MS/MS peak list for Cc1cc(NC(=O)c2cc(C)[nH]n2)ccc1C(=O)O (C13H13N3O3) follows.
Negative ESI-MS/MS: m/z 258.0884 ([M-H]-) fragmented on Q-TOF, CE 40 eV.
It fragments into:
major [over 30%]: 106.0669 | moderate [5 to 30%]: 81.0467	130.0669	132.0452 | minor [up to 5%]: 171.0928
